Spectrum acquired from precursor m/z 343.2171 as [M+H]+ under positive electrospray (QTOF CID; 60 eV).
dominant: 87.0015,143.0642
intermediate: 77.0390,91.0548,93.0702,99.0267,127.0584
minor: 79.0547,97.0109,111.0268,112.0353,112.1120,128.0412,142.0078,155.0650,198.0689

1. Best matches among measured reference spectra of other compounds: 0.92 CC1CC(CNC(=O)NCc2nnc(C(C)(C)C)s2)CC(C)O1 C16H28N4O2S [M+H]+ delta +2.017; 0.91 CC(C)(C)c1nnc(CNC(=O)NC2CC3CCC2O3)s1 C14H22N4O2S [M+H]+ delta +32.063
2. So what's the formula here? C16H30N4O2S
3. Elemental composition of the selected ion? C16H31N4O2S+
4. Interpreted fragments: 143.0642 C6H11N2S+; 93.0702 C7H9+; 87.0015 C2H3N2S+
5. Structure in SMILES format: CC(C)C(O)C(C)(C)CNC(=O)NCc1nnc(C(C)(C)C)s1
6. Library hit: 1-[(5-tert-butyl-1,3,4-thiadiazol-2-yl)methyl]-3-(3-hydroxy-2,2,4-trimethylpentyl)urea
